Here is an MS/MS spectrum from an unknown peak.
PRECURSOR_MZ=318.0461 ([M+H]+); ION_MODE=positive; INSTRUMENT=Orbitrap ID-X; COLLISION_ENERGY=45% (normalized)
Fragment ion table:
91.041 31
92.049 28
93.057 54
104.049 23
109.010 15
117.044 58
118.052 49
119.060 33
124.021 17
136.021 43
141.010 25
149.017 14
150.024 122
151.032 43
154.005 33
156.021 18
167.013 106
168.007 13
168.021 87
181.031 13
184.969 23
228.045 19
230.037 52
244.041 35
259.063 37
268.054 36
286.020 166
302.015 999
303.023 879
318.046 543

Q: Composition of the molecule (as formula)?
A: C15H12ClN3OS
Q: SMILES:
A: c1(-c2cc(Cl)ccc2OC)n[nH]c(=S)n1-c1ccccc1
